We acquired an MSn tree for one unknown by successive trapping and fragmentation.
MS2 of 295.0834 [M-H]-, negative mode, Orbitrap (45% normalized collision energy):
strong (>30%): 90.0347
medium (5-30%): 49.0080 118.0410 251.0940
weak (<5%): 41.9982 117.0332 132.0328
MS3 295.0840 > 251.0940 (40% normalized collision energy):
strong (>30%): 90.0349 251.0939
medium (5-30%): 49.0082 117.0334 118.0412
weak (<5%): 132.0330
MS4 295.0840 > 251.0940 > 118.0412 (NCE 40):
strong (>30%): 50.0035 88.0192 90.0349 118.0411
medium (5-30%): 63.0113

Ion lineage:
C15H11N4O3- -(CO2)-> C14H11N4O- -(C8H7NO)-> C6H4N3-
formula: C15H12N4O3
smiles: O=C(O)c1cccc(CNC(=O)c2ccc3n[nH]nc3c2)c1
